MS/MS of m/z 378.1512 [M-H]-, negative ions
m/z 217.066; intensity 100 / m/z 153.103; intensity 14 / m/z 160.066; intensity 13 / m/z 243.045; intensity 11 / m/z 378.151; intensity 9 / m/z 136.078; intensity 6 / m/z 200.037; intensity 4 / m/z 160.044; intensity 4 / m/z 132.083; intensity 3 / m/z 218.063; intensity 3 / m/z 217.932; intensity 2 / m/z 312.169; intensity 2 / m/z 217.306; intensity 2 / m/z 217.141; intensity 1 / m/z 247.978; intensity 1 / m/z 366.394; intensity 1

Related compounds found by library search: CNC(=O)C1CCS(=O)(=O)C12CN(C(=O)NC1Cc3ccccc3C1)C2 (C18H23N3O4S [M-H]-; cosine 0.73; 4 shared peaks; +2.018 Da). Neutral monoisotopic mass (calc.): 379.1566. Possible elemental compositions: C18H25N3O4S (+5.0 ppm), C21H19F2N5 (-6.3 ppm), C13H26N5O6P (-9.5 ppm); 85 CHNOPSFCl formulas within 10 ppm. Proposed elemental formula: C18H25N3O4S. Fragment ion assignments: 160.044 C6H10NO2S-; 153.103 C8H13N2O-; 136.078 C8H10NO-. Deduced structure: CCc1cccc(CNC(=O)N2CC3(C2)C(C(=O)NC)CCS3(=O)=O)c1. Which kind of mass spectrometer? Bruker timsTOF Pro 2. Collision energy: 20/40/60 eV combined. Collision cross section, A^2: 187.3.
